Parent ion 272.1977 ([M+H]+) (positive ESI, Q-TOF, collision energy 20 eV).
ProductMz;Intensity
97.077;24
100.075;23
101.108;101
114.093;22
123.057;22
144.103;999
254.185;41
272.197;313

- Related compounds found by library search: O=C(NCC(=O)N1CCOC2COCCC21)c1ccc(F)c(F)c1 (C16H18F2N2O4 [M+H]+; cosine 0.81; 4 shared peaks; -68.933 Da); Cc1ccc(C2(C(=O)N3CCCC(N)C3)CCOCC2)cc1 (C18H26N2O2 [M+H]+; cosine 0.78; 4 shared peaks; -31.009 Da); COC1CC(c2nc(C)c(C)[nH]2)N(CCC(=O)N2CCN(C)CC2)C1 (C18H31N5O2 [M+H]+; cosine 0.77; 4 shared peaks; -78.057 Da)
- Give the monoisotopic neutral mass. 271.1896
- Which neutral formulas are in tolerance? C13H25N3O3 (+3.1 ppm), C11H22FN7 (-6.1 ppm), C13H25F4N (-7.0 ppm)
- Which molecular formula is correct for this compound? C13H25N3O3
- Fragment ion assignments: 254.185 C13H24N3O2+, 144.103 C7H14NO2+, 101.108 C5H13N2+
- 2D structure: COC1CC(CO)N(CC(=O)N2CCN(C)CC2)C1
